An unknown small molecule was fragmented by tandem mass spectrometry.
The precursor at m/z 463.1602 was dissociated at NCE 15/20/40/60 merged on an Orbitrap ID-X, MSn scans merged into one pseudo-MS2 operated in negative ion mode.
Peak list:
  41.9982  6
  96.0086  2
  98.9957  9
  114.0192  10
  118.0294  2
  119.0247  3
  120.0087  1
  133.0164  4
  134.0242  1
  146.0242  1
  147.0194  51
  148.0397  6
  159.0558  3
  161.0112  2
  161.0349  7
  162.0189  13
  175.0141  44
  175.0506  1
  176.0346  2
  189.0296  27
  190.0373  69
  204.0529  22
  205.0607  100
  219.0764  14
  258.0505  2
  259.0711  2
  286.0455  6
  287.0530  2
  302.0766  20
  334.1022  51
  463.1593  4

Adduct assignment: [M-H]-. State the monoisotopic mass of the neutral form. 464.1696. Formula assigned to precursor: C24H23N4O6-. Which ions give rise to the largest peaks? 334.1022 C15H16N3O6-, 302.0766 C14H12N3O5-, 219.0764 C11H11N2O3-, 205.0607 C10H9N2O3-, 189.0296 C9H5N2O3-. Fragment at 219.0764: C11H11N2O3-. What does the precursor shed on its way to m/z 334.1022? C9H7N. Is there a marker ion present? 41.9982 = cyanate. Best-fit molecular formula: C24H24N4O6. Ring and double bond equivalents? 15. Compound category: Organic acids and derivatives > Carboxylic acids and derivatives. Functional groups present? ester; amide; methoxy; benzene ring; indole; pyrimidine. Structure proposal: COC(=O)C(Cc1c[nH]c2ccccc12)NC(=O)Cn1cnc2cc(OC)c(OC)cc2c1=O.
